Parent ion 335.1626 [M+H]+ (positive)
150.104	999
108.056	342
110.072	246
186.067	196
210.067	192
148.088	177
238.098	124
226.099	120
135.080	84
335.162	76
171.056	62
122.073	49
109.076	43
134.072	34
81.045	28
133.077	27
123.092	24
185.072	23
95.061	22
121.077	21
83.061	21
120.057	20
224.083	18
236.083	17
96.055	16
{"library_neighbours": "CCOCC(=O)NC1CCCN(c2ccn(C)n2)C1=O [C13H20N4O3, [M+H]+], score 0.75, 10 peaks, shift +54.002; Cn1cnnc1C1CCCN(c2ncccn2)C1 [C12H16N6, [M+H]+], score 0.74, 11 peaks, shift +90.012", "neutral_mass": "334.1542", "candidate_formulas": "C15H27FN2OS2 (+1.3 ppm), C18H18N6O (+3.3 ppm), C20H24F2S (-4.1 ppm); 47 CHNOPSFCl formulas within 10 ppm", "formula": "C18H18N6O", "smiles": "c1cccc2oc3c(NC4CCN(c5ccn(C)n5)C4)ncnc3c12", "instrument": "Bruker timsTOF Pro 2", "collision_energy": "40 eV", "ccs": "179.1"}
